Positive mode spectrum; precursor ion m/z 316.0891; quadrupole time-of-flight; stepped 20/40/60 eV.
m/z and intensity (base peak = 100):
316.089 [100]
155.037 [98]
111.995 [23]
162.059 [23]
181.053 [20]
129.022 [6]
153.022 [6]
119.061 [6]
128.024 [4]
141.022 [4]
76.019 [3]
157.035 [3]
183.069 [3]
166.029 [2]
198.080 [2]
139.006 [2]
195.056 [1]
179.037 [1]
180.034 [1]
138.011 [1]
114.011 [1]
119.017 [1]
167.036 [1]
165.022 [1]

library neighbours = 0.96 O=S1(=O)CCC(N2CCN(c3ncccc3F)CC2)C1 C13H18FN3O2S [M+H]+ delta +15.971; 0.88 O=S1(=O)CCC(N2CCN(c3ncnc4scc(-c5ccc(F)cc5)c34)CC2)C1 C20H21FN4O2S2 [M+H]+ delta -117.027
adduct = [M+H]+
candidate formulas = C9H16F6NO2P (-1.5 ppm), C13H18ClN3O2S (+3.2 ppm), C11H9N9O3 (-3.2 ppm), C8H12F3N5O5 (+8.8 ppm); 59 CHNOPSFCl formulas within 10 ppm
formula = C13H18ClN3O2S
fragments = 181.053 C9H10ClN2+, 162.059 C6H12NO2S+, 155.037 C7H8ClN2+, 129.022 C5H6ClN2+, 111.995 C5H3ClN+
smiles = O=S1(=O)CCC(N2CCN(c3ccc(Cl)cn3)CC2)C1
